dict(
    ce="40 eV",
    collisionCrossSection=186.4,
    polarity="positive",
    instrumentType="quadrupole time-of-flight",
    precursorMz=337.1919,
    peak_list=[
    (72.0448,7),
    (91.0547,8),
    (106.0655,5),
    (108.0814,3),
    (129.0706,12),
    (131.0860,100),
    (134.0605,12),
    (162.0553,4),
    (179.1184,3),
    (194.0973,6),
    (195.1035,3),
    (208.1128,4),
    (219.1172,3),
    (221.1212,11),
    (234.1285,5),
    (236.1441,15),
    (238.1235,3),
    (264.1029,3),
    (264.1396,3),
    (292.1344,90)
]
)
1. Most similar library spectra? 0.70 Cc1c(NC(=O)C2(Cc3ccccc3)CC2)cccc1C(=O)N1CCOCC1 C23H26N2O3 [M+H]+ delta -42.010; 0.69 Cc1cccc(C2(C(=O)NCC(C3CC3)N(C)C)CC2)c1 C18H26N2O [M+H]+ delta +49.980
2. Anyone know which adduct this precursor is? [M+H]+
3. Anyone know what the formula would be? C21H24N2O2
4. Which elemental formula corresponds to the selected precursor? C21H25N2O2+
5. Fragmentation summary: 292.1344 C19H18NO2+; 236.1441 C17H18N+; 134.0605 C8H8NO+; 131.0860 C10H11+; 129.0706 C10H9+
6. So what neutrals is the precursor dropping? C2H7N (dimethylamine or ethylamine) to 292.1344
7. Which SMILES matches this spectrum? c1cc(C)c(NC(=O)C2CCCc3ccccc32)cc1C(=O)N(C)C
